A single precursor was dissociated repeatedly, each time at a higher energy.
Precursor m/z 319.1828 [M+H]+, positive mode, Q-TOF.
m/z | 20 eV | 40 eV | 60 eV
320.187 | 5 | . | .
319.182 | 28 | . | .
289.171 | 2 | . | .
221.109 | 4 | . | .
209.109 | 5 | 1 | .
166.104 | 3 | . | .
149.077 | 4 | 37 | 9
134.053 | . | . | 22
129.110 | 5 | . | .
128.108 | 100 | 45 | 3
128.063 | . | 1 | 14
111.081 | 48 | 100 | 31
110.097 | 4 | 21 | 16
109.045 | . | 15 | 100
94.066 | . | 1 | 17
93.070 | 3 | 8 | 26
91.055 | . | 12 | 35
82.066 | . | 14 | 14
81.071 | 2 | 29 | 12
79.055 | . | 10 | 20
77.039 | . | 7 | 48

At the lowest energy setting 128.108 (C7H14NO+) is the base peak; at the highest, 109.045 (C7H6F+) is.
1. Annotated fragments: 149.077 C10H10F+; 134.053 C9H7F+; 128.108 C7H14NO+; 111.081 C7H11O+; 110.097 C7H12N+; 109.045 C7H6F+; 93.070 C7H9+; 82.066 C5H8N+
2. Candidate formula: C18H23FN2O2
3. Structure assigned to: 3-{6-oxaspiro[2.5]octan-1-yl}-1-[(1r,3r)-3-(2-fluorophenyl)cyclobutyl]urea
4. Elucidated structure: O=C(NC1CC(c2ccccc2F)C1)NC1CC12CCOCC2
